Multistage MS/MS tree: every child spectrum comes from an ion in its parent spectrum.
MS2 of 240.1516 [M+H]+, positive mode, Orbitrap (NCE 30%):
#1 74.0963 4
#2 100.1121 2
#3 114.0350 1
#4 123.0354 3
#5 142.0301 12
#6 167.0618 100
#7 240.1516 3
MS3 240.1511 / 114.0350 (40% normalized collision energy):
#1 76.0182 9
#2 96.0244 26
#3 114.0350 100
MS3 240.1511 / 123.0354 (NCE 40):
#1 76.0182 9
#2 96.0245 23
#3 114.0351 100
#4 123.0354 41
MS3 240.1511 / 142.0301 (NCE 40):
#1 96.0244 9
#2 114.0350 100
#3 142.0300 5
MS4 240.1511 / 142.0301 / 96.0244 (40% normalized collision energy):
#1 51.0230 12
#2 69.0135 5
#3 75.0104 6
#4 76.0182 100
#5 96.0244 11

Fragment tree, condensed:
C12H19FN3O+, minus C6H15NO gives C6H4FN2+
Formula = C12H18FN3O
Name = Melanin probe-1
Smiles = CCN(CC)CCNC(=O)c1ccc(F)cn1
